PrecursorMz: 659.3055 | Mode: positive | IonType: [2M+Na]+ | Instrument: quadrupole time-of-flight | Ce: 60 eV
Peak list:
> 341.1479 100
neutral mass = 318.1580
formula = C17H22N2O4
smiles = O=C1CCCN1c1cccc(CC(=O)N2CC(O)CC2CO)c1
